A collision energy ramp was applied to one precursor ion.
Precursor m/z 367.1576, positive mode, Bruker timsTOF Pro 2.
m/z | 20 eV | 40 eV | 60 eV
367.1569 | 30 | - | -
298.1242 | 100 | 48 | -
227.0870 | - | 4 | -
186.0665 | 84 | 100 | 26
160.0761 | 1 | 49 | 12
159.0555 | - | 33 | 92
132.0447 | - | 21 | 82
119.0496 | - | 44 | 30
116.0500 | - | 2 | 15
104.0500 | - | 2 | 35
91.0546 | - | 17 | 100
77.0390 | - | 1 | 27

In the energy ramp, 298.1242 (C18H17FNO2+) starts as the base peak and 91.0546 (C7H7+) ends as it.
Q: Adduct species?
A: [M+H]+
Q: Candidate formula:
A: C20H19FN4O2
Q: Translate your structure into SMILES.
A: O=C(c1ccccc1Cn1cncn1)N1CCOC(c2ccccc2F)C1
